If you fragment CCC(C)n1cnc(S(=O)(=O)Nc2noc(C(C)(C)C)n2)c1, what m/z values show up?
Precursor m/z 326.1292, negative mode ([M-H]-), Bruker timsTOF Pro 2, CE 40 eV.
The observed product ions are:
123.093 999 C7H11N2-
187.055 566 C7H11N2O2S-
227.061 355
63.963 55 O2S-
113.989 28
103.968 23
